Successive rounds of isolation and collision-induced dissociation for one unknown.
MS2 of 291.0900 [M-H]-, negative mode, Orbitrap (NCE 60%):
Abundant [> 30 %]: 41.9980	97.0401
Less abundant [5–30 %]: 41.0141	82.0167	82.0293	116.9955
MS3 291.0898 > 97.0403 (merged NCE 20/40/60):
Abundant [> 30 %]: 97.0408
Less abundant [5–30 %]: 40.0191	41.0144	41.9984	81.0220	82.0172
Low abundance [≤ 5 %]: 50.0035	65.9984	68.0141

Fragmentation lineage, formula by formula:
C13H12FN4O3- -(C9H7FN2O2)-> C4H5N2O-
What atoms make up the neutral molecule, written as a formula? C13H13FN4O3. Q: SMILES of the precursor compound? Cc1cc(NC(=O)CNc2ccc(F)c(C(N)=O)c2)no1.
